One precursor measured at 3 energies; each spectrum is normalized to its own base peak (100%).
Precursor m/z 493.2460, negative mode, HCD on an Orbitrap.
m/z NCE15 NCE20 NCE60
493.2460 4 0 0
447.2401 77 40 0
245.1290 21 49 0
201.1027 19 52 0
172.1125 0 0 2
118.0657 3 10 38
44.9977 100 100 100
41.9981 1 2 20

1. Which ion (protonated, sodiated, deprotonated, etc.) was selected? [M+HCOO]-
2. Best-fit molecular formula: C26H32N4O3
3. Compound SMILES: c1cc(NC(=O)NC2CC2)ccc1C(C)NC(=O)N1CC(c2ccccc2)C2COCCC21
